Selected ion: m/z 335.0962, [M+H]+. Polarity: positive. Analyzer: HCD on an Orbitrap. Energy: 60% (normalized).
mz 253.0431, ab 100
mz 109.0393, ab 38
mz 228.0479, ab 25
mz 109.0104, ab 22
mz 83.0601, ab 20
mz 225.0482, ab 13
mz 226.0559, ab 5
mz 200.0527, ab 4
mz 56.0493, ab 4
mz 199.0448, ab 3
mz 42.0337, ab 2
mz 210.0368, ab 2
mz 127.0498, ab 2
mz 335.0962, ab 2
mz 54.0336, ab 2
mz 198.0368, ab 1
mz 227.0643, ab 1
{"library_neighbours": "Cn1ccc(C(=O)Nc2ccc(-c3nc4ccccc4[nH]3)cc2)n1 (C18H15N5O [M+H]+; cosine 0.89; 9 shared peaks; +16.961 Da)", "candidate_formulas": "C18H14N4OS (+0.3 ppm), C12H19ClF4N2S (-1.3 ppm), C17H16ClFN2O2 (+1.5 ppm), C13H18O10 (-3.2 ppm), C9H20ClFN4O4S (+3.4 ppm); 45 CHNOPSFCl formulas within 5 ppm", "formula": "C18H14N4OS", "fragments": "253.0431 C14H9N2OS+, 226.0559 C13H10N2S+, 225.0482 C13H9N2S+, 109.0393 C5H5N2O+, 83.0601 C4H7N2+", "smiles": "c1cccc2sc(-c3ccc(NC(=O)c4ccnn4C)cc3)nc12"}
